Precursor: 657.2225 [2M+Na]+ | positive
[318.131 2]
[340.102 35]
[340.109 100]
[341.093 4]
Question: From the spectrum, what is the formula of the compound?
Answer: C16H16FN3O3
Question: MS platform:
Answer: Bruker timsTOF Pro 2
Question: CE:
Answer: 20 eV
Question: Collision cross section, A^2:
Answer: 251.3
